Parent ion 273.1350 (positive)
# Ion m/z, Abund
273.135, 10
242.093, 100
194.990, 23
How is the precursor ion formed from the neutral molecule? [M+H]+
So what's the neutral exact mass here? 272.1273
Anyone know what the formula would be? C14H16N4O2
Precursor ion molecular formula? C14H17N4O2+
What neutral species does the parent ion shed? CH5N (methylamine) to 242.093
Deduced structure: CNC(=O)c1ccc(C)c(NC(=O)c2ccnn2C)c1
Putative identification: 1-methyl-N-[2-methyl-5-(methylcarbamoyl)phenyl]-1H-pyrazole-5-carboxamide
Instrument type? Orbitrap ID-X
CE: 15% (normalized)
